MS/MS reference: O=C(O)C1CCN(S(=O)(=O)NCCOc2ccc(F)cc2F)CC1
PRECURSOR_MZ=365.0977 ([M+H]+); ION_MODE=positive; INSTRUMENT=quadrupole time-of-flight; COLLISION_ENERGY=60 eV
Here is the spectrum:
m/z 80.0504: 9
m/z 82.0662: 72 [C5H8N+]
m/z 84.0822: 100 [C5H10N+]
m/z 94.0663: 11
m/z 109.9915: 12
m/z 112.0766: 14 [C6H10NO+]
m/z 142.0471: 33 [C7H6F2N+]
m/z 164.0387: 49 [C5H10NO3S+]
CCS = 173.1
